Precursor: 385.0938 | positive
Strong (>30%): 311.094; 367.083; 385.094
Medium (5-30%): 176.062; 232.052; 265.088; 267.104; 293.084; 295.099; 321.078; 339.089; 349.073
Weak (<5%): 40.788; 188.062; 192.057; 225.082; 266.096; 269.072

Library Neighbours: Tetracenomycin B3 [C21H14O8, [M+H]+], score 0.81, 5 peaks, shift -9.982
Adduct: [M+H]+
Formula: C18H13FN4O5
Precursor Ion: C18H14FN4O5+
Neutral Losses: H2O (water) to 367.083, CH2O2 (formic acid (or H2O + CO)) to 339.089
Smiles: O=C(O)c1ccc(Nc2nc(Nc3ccc(O)c(C(=O)O)c3)ncc2F)cc1
Instrument: Orbitrap ID-X, MSn scans merged into one pseudo-MS2
Collision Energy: merged NCE 20/30/40/60
